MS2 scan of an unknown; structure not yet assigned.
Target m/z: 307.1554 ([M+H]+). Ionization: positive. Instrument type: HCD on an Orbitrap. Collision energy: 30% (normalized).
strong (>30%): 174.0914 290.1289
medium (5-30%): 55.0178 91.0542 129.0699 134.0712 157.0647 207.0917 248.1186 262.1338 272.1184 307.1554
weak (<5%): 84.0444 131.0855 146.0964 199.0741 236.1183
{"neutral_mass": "306.1481", "precursor_ion": "C18H19N4O+", "fragments": "290.1289 C18H16N3O+, 174.0914 C11H12NO+, 134.0712 C7H8N3+", "neutral_losses": "H3N (ammonia) to 290.1289", "formula": "C18H18N4O", "smiles": "Cc1cc(NC2CCC(=O)NC2c2ccccc2)ncc1C#N", "name": "rac-4-methyl-6-{[(2R,3S)-6-oxo-2-phenylpiperidin-3-yl]amino}pyridine-3-carbonitrile"}
